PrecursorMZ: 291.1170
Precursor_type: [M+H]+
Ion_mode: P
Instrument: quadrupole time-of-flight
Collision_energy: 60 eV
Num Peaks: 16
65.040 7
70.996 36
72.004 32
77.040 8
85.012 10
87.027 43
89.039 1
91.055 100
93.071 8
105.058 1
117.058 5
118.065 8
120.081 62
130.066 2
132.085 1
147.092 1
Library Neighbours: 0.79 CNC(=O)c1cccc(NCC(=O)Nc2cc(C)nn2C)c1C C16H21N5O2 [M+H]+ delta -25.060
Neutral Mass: 290.1089
Candidate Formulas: C9H17F3N2O5 (+2.6 ppm), C15H18N2O2S (+2.8 ppm), C14H20ClFO3 (+4.2 ppm), C9H20F2N2O4S (-5.0 ppm), C8H15FN8OS (+8.2 ppm); 38 CHNOPSFCl formulas within 10 ppm
Formula: C15H18N2O2S
Smiles: O=C1CN(C(=O)C2(SC)CC2)Cc2ccccc2N1C
Name: 1-methyl-4-[1-(methylsulfanyl)cyclopropanecarbonyl]-2,3,4,5-tetrahydro-1H-1,4-benzodiazepin-2-one
